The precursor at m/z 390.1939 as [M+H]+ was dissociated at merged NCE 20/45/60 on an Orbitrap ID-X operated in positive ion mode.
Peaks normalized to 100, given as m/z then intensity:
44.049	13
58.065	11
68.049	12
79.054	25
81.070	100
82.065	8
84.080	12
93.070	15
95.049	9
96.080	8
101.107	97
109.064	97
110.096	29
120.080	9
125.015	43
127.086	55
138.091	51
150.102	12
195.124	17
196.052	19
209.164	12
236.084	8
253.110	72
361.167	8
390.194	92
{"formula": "C21H28ClN3O2", "name": "1-(4-{6-azaspiro[2.5]octane-1-carbonyl}-2-methylpiperazin-1-yl)-2-(3-chlorophenyl)ethan-1-one", "smiles": "CC1CN(C(=O)C2CC23CCNCC3)CCN1C(=O)Cc1cccc(Cl)c1"}
